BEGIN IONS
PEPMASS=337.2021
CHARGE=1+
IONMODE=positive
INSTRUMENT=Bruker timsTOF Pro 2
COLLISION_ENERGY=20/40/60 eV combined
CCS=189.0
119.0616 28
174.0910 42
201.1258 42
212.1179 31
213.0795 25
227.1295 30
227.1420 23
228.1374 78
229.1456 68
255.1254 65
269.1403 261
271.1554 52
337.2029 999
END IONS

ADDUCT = [M+H]+
FORMULA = C20H24N4O
SMILES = c1ccc(-c2nnc3n2CCCCC3)cc1NC(=O)CC1C=CCC1
